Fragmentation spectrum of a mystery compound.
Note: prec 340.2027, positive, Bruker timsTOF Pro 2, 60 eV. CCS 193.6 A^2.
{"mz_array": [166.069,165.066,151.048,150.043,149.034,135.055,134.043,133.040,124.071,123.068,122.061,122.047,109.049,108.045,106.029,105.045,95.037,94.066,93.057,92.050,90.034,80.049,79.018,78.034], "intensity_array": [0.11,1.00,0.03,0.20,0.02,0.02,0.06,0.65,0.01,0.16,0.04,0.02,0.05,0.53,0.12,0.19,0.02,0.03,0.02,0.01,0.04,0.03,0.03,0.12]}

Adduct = [M+H]+
Neutral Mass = 339.1947
Precursor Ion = C20H26N3O2+
Fragments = 165.066 C8H9N2O2+, 150.043 C7H6N2O2+, 133.040 C7H5N2O+, 123.068 C7H9NO+, 108.045 C6H6NO+, 106.029 C6H4NO+, 105.045 C6H5N2+, 78.034 C5H4N+
Formula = C20H25N3O2
Groups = methoxy, urea, benzene ring, pyridine, piperidine
Smiles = C1CN(C(=O)NCc2ccc(OC)nc2)CCC1c1ccccc1C
